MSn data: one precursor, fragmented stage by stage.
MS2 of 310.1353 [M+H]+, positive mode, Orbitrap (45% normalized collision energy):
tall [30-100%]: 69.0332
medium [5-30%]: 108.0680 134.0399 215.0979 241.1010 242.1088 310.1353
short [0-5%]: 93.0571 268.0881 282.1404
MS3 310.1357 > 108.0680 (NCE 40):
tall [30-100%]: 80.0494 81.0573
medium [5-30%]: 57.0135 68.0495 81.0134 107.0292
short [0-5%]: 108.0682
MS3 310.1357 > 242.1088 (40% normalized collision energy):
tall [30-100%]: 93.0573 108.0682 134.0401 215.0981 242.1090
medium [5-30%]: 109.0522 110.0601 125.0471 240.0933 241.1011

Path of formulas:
C18H17FN3O+ -(C4H4O)-> C14H13FN3+
- Proposed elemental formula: C18H16FN3O
- Identify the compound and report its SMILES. Cc1ccn2c(NC(=O)C3CC3)c(-c3ccc(F)cc3)nc2c1
- Putative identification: N-[2-(4-fluorophenyl)-7-methylimidazo[1,2-a]pyridin-3-yl]cyclopropanecarboxamide
